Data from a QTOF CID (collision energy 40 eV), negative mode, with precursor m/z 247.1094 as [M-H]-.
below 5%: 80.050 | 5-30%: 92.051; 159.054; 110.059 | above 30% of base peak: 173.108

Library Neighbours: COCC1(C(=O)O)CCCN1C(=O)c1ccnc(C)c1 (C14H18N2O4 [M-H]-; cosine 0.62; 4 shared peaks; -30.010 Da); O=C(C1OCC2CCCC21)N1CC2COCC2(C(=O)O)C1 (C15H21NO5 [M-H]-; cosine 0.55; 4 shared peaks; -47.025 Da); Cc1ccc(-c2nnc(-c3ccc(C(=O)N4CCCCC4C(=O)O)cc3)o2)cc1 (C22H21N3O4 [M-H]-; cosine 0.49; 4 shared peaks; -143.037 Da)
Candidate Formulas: C13H16N2O3 (+2.4 ppm), C11H18F2N2S (+3.2 ppm), C11H21O4P (-4.3 ppm), C8H16F4N2O2 (+7.6 ppm); 11 CHNOPSFCl formulas within 10 ppm
Formula: C13H16N2O3
Fragments: 173.108 C11H13N2-, 110.059 C6H8NO-, 92.051 C6H6N-
Smiles: Cc1cccc(C(=O)N2CCCCC2C(=O)O)n1
